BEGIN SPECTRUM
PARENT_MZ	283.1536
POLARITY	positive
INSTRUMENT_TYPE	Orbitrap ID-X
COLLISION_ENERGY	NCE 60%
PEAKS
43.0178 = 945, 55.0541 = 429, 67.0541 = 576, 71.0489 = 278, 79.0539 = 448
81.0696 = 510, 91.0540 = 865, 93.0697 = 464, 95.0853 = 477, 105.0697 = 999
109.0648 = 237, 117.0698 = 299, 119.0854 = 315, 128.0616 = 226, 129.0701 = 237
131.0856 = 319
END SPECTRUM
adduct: [M+H]+
formula: C15H22O5
fragments: 105.0697 C8H9+; 67.0541 C5H7+; 43.0178 C2H3O+
class: Terpene lactones
np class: Terpenoids > Sesquiterpenoids
groups: lactone
smiles: CC1CCC2C(C)C(=O)OC3OC4(C)CCC1C32OO4
name: artemisinin
main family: Asteraceae
